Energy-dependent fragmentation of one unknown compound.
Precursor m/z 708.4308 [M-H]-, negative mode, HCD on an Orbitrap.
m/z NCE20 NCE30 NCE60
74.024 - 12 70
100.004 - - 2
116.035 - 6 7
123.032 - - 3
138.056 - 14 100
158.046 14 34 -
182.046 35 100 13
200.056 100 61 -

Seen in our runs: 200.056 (C8H10NO5-) tops the low-energy scan, 138.056 (C7H8NO2-) tops the high-energy scan.
FORMULA: C38H63NO11
SMILES: C12=C(CCC3C1(C)CC(O)C(OC(=O)CC(C)(O)CC(=O)NCC(=O)O)C3(C)C)C1(C)CCC(C(CO)CCC(O)C(C)(C)O)C1(C)C(O)C2
NAME: Fasciculic acid C
REPORTED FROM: Hypholoma fasciculare
